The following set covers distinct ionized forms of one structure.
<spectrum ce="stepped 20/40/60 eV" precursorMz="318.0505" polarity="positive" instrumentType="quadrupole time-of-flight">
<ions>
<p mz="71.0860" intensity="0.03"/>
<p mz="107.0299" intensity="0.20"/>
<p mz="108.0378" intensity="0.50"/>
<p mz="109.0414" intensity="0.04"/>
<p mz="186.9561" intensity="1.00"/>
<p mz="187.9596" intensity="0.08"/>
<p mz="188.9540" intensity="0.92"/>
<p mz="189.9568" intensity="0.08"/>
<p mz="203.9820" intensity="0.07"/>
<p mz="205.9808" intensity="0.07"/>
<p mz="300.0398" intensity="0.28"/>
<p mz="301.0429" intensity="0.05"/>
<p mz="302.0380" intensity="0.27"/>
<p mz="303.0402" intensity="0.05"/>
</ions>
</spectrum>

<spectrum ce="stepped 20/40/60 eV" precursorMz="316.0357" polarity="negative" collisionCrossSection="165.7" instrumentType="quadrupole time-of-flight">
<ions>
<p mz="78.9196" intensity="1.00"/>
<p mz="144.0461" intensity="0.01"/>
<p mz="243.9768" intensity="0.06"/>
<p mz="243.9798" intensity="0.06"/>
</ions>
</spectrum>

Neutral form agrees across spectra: 317.0432 from 318.0505 as [M+H]+, 317.0430 from 316.0357 as [M-H]-.
1. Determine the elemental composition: C13H17BrFNO2
2. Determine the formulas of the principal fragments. from the [M+H]+ precursor, 300.0398 C13H16BrFNO+, 203.9820 C7H8BrFN+, 186.9561 C7H5BrF+, 108.0378 C7H5F+, 107.0299 C7H4F+
3. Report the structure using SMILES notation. CC(C)C(O)CC(=O)NCc1cc(F)ccc1Br
